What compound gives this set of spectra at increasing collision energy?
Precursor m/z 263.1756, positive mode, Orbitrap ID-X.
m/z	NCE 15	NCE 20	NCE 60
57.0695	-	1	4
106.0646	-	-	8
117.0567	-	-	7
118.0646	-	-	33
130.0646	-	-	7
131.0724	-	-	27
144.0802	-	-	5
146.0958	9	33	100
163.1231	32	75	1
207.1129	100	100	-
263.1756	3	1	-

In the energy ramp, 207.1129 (C11H15N2O2+) starts as the base peak and 146.0958 (C10H12N+) ends as it.
Precursor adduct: [M+H]+
Identify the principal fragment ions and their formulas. 207.1129 C11H15N2O2+, 163.1231 C10H15N2+, 146.0958 C10H12N+, 131.0724 C9H9N+, 118.0646 C8H8N+
Formula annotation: C15H22N2O2
Proposed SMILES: CC(C)(C)OC(=O)NCC1CNc2ccccc2C1
